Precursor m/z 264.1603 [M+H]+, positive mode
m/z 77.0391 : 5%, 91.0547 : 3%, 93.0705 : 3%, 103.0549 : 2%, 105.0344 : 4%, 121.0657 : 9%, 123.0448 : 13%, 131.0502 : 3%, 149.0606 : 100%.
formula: C15H21NO3
fragments: 149.0606 C9H9O2+, 131.0502 C9H7O+, 123.0448 C7H7O2+, 121.0657 C8H9O+, 105.0344 C7H5O+, 77.0391 C6H5+
diagnostic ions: 91.0547 = benzyl/tropylium; 77.0391 = phenyl
smiles: OC1CCCCC1NCc1ccc2c(c1)OCCO2
instrument: Bruker timsTOF Pro 2
collision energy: 40 eV
ccs: 164.9
